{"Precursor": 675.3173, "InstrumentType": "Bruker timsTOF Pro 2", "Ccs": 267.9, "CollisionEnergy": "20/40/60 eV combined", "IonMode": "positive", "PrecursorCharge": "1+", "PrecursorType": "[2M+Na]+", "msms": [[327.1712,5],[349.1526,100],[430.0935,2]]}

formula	C19H22N2O3
fragments	349.1526 C19H22N2NaO3+
groups	amide; benzene ring; pyridine
smiles	Cc1ccc(N(CC(C)C)C(=O)c2ccc3c(n2)OCCO3)cc1
